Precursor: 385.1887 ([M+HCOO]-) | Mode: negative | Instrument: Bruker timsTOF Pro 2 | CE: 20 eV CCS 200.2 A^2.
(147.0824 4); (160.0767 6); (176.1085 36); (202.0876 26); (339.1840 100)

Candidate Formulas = C19H24N4O2 (+1.7 ppm), C19H32OS2 (+3.1 ppm), C14H24F4N4O (+5.5 ppm); 37 CHNOPSFCl formulas within 10 ppm
Formula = C19H24N4O2
Fragments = 339.1840 C19H23N4O2-, 202.0876 C12H12NO2-, 176.1085 C11H14NO-, 160.0767 C10H10NO-, 147.0824 C10H11O-
Neutral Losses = CH2O2 (formic acid from the adduct) to 339.1840
Groups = alcohol; urea; benzene ring; pyrazole
Smiles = Cn1cc(NC(=O)NCC2(c3ccccc3)CC(O)C2)c(C2CC2)n1
